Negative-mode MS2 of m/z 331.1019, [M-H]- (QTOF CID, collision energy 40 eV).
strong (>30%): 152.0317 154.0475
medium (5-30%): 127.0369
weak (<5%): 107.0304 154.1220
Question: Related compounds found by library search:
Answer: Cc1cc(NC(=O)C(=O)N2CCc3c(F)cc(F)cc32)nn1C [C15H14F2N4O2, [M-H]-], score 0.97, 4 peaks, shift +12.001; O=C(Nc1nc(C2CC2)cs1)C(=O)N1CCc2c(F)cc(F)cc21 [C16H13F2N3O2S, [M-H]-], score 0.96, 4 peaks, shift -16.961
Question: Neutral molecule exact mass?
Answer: 332.1085
Question: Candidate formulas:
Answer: C17H18FN2O2P (+0.6 ppm), C16H14F2N4O2 (+2.1 ppm), C13H18ClF5N2 (+3.9 ppm), C12H21N4O3PS (+6.0 ppm), C11H17FN6O3S (+7.5 ppm); 73 CHNOPSFCl formulas within 10 ppm
Question: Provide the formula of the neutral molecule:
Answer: C16H14F2N4O2
Question: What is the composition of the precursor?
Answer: C16H13F2N4O2-
Question: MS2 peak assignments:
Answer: 154.0475 C8H6F2N-; 152.0317 C8H4F2N-; 127.0369 C7H5F2-
Question: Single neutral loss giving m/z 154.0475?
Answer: C8H7N3O2
Question: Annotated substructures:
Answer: amide, benzene ring, pyrimidine, aryl fluoride
Question: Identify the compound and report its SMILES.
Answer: CCc1ncc(NC(=O)C(=O)N2CCc3c(F)cc(F)cc32)cn1
